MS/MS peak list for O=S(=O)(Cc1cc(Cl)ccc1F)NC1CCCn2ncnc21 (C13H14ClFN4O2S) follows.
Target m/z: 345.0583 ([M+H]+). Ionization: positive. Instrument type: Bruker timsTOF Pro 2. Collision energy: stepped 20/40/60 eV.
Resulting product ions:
Abundant at m/z 122.072,143.007 [C7H5ClF+],345.059 [C13H15ClFN4O2S+].
Less abundant at m/z 107.030 [C7H4F+],108.037 [C7H5F+],185.050,281.096.
Low abundance at m/z 116.991,212.039,212.064.
Ion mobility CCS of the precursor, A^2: 170.2
